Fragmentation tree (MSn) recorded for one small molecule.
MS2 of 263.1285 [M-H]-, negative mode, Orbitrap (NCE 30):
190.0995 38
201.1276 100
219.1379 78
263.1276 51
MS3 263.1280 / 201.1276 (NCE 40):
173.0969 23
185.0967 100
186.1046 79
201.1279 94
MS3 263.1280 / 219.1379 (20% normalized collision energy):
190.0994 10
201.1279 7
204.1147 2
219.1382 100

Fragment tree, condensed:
C15H19O4-, minus CH2O3 gives C14H17O-
C15H19O4-, minus CO2 gives C14H19O2-
FORMULA	C15H20O4
CLASS	Lipids and lipid-like molecules > Prenol lipids > Terpene lactones
SMILES	C12(C)CC(O)C3C(=C)C(=O)OC3C1C(C)=CCC2O
